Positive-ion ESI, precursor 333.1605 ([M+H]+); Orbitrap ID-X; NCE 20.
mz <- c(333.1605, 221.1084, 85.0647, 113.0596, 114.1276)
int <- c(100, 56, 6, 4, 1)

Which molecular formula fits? C18H21FN2O3
Main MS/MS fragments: 221.1084 C12H14FN2O+, 113.0596 C6H9O2+, 85.0647 C5H9O+
Annotation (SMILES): n1oc2cc(F)ccc2c1C1CCN(C(=O)C2CCCOC2)CC1
